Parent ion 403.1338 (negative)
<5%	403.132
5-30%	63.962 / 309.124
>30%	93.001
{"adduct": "[M-H]-", "formula": "C20H24N2O5S", "precursor_ion": "C20H23N2O5S-", "fragments": "309.124 C18H17N2O3-; 93.001 C2H5O2S-; 63.962 O2S-", "name": "N-[1-(ethanesulfonyl)-1,2,3,4-tetrahydroquinolin-6-yl]-2-(2-methoxyphenoxy)acetamide", "smiles": "CCS(=O)(=O)N1CCCc2cc(NC(=O)COc3ccccc3OC)ccc21", "instrument": "Orbitrap ID-X", "collision_energy": "15% (normalized)"}
